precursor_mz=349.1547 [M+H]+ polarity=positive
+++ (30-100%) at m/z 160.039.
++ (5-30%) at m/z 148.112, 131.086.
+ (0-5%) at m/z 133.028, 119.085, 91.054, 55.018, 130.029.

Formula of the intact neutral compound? C21H20N2O3
Annotated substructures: amide; imide; benzene ring
Top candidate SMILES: CC1CN(C(=O)CCN2C(=O)c3ccccc3C2=O)Cc2ccccc21
Instrument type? Orbitrap ID-X
Energy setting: NCE 60%
